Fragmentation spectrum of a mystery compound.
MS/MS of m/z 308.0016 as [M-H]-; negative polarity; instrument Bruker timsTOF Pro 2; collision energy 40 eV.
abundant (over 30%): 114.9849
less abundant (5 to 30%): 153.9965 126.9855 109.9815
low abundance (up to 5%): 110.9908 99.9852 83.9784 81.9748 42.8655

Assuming [M-H]-, what neutral mass results? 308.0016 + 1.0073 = 309.0089 Da.
Mass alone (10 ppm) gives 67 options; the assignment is C11H8ClN5O2S, error +0.5 ppm, RDBE 10.
Fragment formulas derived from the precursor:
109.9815 C3N3S-, loss of C8H7ClN2O2
83.9784 C2N2S-, loss of C9H7ClN3O2
Cleaved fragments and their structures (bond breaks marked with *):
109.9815 *CSc1nnc(*)[nH]1
Name: 5-({[5-(3-chlorophenyl)-1,3,4-oxadiazol-2-yl]methyl}sulfanyl)-4H-1,2,4-triazol-3-ol; Formula: C11H8ClN5O2S; SMILES: Oc1nnc(SCc2nnc(-c3cccc(Cl)c3)o2)[nH]1
